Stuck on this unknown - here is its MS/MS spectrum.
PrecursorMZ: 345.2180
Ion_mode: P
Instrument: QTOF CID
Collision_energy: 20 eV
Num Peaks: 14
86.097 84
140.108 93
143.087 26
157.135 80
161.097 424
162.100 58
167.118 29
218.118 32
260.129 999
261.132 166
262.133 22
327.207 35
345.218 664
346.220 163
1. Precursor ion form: [M+H]+
2. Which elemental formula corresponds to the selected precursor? C20H29N2O3+
3. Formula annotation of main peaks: 327.207 C20H27N2O2+, 260.129 C15H18NO3+, 218.118 C13H16NO2+, 161.097 C11H13O+, 157.135 C8H17N2O+, 140.108 C8H14NO+, 86.097 C5H12N+
4. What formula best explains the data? C20H28N2O3
5. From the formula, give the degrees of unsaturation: 8
6. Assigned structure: C(=O)(NCCC(=O)NC1CCCC1)C1(c2ccccc2)CCOCC1
7. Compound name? N-cyclopentyl-3-[(4-phenyloxan-4-yl)formamido]propanamide
